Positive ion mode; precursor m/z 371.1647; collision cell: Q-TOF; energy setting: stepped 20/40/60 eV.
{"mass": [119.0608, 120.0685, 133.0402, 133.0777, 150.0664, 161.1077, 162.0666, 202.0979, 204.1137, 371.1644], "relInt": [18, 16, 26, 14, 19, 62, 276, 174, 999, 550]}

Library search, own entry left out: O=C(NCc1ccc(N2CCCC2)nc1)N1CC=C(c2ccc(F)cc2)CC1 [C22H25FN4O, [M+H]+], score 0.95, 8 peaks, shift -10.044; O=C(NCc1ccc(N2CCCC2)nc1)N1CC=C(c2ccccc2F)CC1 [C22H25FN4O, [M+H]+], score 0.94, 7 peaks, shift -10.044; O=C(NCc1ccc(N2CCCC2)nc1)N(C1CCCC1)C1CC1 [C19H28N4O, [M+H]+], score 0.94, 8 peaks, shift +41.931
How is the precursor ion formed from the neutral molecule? [M+H]+
Which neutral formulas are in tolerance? C17H24ClFN4O2 (+0.7 ppm), C22H23FO4 (-1.7 ppm), C20H23ClN4O (+3.7 ppm), C15H28F2N2O2S2 (+3.8 ppm), C15H25F3N2O3S (+9.8 ppm); 83 CHNOPSFCl formulas within 10 ppm
Anyone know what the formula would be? C20H23ClN4O
Annotate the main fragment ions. 204.1137 C11H14N3O+; 202.0979 C11H12N3O+; 162.0666 C8H8N3O+; 161.1077 C10H13N2+
What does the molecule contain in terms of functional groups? urea, benzene ring, pyridine, pyrrolidine, aryl chloride
What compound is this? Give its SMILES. O=C(NCc1ccc(N2CCCC2)nc1)N1CCc2c(Cl)cccc2C1
